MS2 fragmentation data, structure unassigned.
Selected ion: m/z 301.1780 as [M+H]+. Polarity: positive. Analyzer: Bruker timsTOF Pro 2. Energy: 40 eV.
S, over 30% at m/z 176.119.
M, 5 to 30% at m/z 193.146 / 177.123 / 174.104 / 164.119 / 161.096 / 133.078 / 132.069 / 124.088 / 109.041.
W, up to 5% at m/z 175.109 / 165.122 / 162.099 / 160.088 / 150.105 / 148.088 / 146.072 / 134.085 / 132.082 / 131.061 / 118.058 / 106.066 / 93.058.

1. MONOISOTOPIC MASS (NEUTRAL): 300.1699
2. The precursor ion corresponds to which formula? C15H21N6O+
3. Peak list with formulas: 193.146 C10H17N4+; 176.119 C10H14N3+; 164.119 C9H14N3+; 133.078 C8H9N2+; 109.041 C5H5N2O+
4. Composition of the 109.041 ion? C5H5N2O+
5. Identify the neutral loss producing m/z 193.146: C5H4N2O
6. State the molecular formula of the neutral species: C15H20N6O
7. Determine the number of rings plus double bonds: 9
8. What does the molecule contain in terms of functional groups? amide; pyrrolidine; pyrazole
9. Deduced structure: Cc1[nH]ncc1C(=O)N1CCCC1c1ccc(N(C)C)nn1
10. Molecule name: N,N-dimethyl-6-[1-(5-methyl-1H-pyrazole-4-carbonyl)pyrrolidin-2-yl]pyridazin-3-amine
